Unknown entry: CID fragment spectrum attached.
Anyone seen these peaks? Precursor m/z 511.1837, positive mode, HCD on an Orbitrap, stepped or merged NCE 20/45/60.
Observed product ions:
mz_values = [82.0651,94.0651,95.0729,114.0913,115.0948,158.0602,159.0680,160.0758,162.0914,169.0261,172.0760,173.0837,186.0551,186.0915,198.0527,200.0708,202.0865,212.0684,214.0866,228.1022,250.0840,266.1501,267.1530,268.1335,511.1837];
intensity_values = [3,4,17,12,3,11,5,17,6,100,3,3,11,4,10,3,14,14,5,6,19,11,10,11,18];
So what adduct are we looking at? [M+H]+
Write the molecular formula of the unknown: C28H25F3N2O4
What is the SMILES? n1ccc(C(=O)CCC2CCN(CC#Cc3cc(F)cc(F)c3F)CC2C(=O)O)c2cc(OC)ccc12
